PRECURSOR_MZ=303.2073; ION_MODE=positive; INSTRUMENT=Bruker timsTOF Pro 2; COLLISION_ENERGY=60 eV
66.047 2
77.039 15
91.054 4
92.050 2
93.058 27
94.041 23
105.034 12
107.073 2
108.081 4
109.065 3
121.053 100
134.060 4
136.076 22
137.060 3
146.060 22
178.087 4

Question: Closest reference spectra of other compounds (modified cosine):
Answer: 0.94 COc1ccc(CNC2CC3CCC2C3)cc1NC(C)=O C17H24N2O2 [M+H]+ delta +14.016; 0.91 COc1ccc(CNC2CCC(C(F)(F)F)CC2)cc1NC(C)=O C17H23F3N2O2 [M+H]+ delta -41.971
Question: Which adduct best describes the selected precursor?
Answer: [M+H]+
Question: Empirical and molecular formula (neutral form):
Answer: C18H26N2O2
Question: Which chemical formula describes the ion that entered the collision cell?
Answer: C18H27N2O2+
Question: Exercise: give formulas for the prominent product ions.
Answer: 146.060 C9H8NO+; 136.076 C8H10NO+; 121.053 C7H7NO+; 93.058 C6H7N+; 77.039 C6H5+
Question: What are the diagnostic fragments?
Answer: 91.054 = benzyl/tropylium; 77.039 = phenyl
Question: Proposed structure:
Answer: COc1ccc(CNC2CCC23CCCC3)cc1NC(C)=O
